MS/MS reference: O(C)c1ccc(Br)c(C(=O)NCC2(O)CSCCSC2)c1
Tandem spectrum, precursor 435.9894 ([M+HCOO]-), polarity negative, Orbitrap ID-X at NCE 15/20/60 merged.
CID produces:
41.998   6 "CNO-"; 44.998   26; 58.996   30 "C2H3S-"; 78.918   57 "Br-"; 98.024   4 "C4H4NO2-"; 283.992   3 "C11H11BrNO3-"; 329.980   9 "C12H13BrNO3S-"; 371.973   4 "C14H15BrNO2S2-"; 389.984   100 "C14H17BrNO3S2-"
